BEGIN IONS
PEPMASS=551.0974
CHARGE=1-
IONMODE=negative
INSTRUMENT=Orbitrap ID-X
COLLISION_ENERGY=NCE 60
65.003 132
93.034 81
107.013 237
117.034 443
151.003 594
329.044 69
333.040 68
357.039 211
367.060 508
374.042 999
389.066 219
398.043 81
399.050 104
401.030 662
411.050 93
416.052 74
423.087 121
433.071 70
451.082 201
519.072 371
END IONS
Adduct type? [M-H]-. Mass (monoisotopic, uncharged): 552.1056. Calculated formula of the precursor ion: C31H19O10-. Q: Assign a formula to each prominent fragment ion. 519.072 C30H15O9-; 399.050 C23H11O7-; 357.039 C21H9O6-; 151.003 C7H3O4-; 117.034 C8H5O-. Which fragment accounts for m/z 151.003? C7H3O4-. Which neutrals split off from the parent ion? CH4O (methanol) to 519.072. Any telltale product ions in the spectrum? 151.003 = flavonoid A-ring RDA ion (1,3A-). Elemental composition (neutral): C31H20O10. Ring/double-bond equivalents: 22. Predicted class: Flavonoids. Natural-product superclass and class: Shikimates and Phenylpropanoids; Flavonoids. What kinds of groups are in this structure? phenol; methoxy; benzene ring. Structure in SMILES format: COc1ccc(-c2cc(=O)c3c(O)cc(O)cc3o2)cc1-c1c(O)cc(O)c2c(=O)cc(-c3ccc(O)cc3)oc12. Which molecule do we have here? Bilobetin. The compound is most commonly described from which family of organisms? Ginkgoaceae.
